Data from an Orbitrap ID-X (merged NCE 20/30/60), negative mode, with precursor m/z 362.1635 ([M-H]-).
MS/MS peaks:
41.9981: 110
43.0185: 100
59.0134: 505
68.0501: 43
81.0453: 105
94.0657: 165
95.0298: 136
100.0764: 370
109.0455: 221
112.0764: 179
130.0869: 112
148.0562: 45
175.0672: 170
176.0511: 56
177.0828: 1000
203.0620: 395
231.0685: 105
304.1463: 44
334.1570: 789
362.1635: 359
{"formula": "C17H22FN5O3", "smiles": "CC1CN(C(=O)Nc2nnn(Cc3cccc(F)c3)c2C)CC(CO)O1"}
